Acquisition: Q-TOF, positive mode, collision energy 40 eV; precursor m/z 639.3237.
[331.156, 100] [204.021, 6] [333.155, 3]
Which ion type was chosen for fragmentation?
[2M+Na]+
What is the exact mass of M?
308.1671
So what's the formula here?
C15H24N4OS
Which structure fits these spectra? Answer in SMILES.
N(Cc1nnc(C2CC2)s1)C(=O)N1CCCCC1C(C)C
